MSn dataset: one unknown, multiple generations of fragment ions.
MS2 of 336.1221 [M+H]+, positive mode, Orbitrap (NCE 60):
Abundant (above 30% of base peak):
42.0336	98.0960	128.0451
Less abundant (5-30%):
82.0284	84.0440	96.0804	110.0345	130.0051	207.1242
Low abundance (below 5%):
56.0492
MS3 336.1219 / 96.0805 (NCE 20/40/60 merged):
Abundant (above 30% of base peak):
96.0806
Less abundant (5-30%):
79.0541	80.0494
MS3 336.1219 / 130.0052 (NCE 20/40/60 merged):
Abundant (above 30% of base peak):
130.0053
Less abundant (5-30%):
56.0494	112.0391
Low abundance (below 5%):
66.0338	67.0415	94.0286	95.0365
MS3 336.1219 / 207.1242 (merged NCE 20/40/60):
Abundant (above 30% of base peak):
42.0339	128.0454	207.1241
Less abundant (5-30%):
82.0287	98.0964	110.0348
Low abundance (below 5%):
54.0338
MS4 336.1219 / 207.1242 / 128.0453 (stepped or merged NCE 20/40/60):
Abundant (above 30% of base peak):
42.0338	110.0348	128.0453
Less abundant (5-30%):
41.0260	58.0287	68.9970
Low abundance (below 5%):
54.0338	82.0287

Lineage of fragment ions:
C15H19ClN5O2+, minus C9H9ClN4O2 gives C6H10N+
C15H19ClN5O2+, minus C10H14N4O gives C5H5ClNO+
C15H19ClN5O2+, minus C5H4ClNO gives C10H15N4O+
- Give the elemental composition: C15H18ClN5O2
- Best-matching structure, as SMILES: Cn1cc(C(=O)N2CCC(COc3ccncc3Cl)CC2)nn1
